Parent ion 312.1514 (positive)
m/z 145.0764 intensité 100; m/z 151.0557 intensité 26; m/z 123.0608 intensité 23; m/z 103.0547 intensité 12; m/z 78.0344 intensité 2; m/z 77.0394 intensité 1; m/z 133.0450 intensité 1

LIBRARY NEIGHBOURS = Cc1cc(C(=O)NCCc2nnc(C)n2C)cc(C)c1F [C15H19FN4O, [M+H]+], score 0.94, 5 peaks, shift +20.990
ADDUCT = [M+H]+
FORMULA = C18H18FN3O
SMILES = CC(NC1CCOc2ccc(F)cc21)c1cn2ccccc2n1
NAME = 6-fluoro-N-(1-{imidazo[1,2-a]pyridin-2-yl}ethyl)-3,4-dihydro-2H-1-benzopyran-4-amine
INSTRUMENT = Bruker timsTOF Pro 2
COLLISION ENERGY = 40 eV
CCS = 165.5
